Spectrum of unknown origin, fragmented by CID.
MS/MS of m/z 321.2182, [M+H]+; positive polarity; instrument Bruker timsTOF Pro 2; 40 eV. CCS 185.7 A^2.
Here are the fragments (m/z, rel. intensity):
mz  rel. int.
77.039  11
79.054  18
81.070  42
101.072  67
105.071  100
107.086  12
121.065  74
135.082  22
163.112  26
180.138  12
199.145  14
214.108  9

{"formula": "C18H28N2O3", "smiles": "Cc1cccc(C)c1OCC(C)NC(=O)NC1CCC(O)CC1", "name": "3-[1-(2,6-dimethylphenoxy)propan-2-yl]-1-(4-hydroxycyclohexyl)urea"}
